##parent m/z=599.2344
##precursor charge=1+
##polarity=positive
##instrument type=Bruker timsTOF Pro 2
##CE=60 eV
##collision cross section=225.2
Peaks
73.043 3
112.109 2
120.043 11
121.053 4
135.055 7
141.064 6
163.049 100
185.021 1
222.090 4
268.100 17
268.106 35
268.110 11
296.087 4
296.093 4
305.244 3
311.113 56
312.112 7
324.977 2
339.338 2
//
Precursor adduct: [2M+Na]+. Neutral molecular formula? C14H16N4O3. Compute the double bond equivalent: 9. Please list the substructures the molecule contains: lactam, methoxy, benzene ring. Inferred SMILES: COc1cccc(-c2noc(NC3CCN(C)C3=O)n2)c1. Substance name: 3-{[3-(3-methoxyphenyl)-1,2,4-oxadiazol-5-yl]amino}-1-methylpyrrolidin-2-one.
